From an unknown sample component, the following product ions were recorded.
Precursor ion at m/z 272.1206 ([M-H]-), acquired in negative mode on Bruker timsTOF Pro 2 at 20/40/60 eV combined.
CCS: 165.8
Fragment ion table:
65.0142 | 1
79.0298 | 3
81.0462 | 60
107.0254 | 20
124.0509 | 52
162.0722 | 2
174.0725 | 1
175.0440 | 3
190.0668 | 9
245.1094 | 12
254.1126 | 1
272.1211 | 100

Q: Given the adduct [M-H]-, what is the neutral mass? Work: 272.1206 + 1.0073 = 273.1279 Da.
Mass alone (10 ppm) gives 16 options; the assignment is C15H16FN3O, error +0.5 ppm, RDBE 9.
Breaking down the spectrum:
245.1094 C14H14FN2O-, loss of hydrogen cyanide (CHN)
190.0668 C11H9FNO-, loss of C4H6N2
124.0509 C5H6N3O-, loss of C10H9F
107.0254 C5H3N2O-, loss of C10H12FN
81.0462 C4H5N2-, loss of C11H10FNO
For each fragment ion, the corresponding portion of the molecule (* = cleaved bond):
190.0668 *C(=O)NC1CC1(C)c1ccc(F)cc1
124.0509 *NC(=O)Cc1ccn[nH]1
107.0254 *C(=O)Cc1ccn[nH]1
81.0462 *Cc1ccn[nH]1
Match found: C15H16FN3O / CC1(c2ccc(F)cc2)CC1NC(=O)Cc1ccn[nH]1
